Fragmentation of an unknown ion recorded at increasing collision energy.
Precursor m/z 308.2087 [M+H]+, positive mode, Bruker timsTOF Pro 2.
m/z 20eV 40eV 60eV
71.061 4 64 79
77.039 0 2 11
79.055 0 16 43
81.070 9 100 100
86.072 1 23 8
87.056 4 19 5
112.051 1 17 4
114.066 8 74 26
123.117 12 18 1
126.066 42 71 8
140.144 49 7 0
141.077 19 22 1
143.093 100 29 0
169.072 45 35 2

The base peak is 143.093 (C5H11N4O+) when the collision energy is low and 81.070 (C6H9+) when it is high.
Formula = C15H25N5O2
Smiles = CN(C)c1noc(CNC(=O)NC2CC2C2CCCCC2)n1
